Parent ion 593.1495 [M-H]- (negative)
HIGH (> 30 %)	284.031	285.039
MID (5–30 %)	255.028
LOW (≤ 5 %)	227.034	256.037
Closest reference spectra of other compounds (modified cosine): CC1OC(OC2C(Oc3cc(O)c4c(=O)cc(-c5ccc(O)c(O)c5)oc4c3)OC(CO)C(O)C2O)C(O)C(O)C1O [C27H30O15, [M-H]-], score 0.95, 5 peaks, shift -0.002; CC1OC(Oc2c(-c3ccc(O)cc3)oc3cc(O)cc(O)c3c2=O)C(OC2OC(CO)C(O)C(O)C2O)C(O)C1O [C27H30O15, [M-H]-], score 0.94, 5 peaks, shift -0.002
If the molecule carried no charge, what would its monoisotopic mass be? 594.1585
Top-ranked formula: C27H30O15
Interpreted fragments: 285.039 C15H9O6-, 284.031 C15H8O6-, 255.028 C14H7O5-
Which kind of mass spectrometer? Orbitrap ID-X
Energy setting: 45% (normalized)
